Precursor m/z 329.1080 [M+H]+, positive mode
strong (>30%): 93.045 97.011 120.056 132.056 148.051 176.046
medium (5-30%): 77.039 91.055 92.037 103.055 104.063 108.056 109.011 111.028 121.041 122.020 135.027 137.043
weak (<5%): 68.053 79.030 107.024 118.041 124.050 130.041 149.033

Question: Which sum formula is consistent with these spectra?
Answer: C16H16N4O2S
Question: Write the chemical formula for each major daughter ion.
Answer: 176.046 C8H6N3O2+; 148.051 C7H6N3O+; 97.011 C5H5S+
Question: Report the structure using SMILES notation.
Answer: Cn1ncc2c(O)c(C(=O)N3CCCC3c3cccs3)cnc21
Question: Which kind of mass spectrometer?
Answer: Bruker timsTOF Pro 2
Question: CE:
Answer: 60 eV
